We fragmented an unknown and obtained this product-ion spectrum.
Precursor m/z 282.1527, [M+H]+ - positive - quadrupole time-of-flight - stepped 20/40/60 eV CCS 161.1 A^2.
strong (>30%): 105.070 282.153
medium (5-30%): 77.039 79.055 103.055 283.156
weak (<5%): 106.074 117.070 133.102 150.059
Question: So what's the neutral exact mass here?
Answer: 281.1449
Question: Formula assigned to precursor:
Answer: C15H24NO2S+
Question: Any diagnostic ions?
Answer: 77.039 = phenyl
Question: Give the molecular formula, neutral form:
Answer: C15H23NO2S
Question: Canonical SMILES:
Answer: Cc1ccccc1CCCN1CCS(=O)(=O)CC1C
